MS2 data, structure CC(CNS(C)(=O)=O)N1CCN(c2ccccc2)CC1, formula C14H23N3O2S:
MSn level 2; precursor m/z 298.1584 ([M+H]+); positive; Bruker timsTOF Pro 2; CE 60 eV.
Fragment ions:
mass <- c(77.0397, 91.0548, 103.0550, 104.0501, 106.0658, 118.0657, 120.0813, 160.0998)
abundance <- c(270, 101, 97, 163, 60, 188, 999, 63)
